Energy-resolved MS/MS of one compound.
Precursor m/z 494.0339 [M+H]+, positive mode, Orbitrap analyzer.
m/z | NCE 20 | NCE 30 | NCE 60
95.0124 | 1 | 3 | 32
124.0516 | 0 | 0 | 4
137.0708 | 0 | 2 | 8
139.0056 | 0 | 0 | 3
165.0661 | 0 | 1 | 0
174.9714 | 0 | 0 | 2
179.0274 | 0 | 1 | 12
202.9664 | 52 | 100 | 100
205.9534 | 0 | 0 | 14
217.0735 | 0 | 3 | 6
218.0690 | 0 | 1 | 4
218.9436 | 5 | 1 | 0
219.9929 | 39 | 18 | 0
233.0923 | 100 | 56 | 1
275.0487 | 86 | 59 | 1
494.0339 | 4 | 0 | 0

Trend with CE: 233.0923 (C12H13N2O3+) dominant early, 202.9664 (C8H5Cl2O2+) dominant late.
1. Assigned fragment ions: 275.0487 C13H11N2O3S+; 233.0923 C12H13N2O3+; 219.9929 C8H8Cl2NO2+; 202.9664 C8H5Cl2O2+; 179.0274 C8H7N2OS+; 95.0124 C5H3O2+
2. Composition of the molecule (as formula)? C21H17Cl2N3O5S
3. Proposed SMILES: COc1ccc(NC(=O)c2ccco2)cc1NC(=S)NC(=O)c1cc(Cl)cc(Cl)c1OC
4. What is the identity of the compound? N-[3-({[(3,5-dichloro-2-methoxybenzoyl)amino]carbothioyl}amino)-4-methoxyphenyl]-2-furamide
